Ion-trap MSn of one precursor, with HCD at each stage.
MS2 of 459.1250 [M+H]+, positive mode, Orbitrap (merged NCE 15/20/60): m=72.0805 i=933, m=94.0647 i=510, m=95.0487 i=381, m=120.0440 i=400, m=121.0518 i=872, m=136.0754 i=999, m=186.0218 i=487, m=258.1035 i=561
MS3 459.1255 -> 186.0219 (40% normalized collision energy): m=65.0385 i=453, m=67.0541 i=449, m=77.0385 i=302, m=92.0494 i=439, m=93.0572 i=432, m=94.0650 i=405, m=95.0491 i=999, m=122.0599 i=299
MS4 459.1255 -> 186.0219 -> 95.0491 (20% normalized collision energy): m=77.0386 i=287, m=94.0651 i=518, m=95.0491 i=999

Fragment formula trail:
C19H27N2O7S2+ -(C12H19NO4S)-> C7H8NO3S+ -(CHNO2S)-> C6H7O+
Formula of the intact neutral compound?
C19H26N2O7S2
Resolved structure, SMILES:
O=S(=O)(Nc1cc(S(=O)(=O)N(CC)CC)ccc1OC)c1cc(OC)ccc1OC
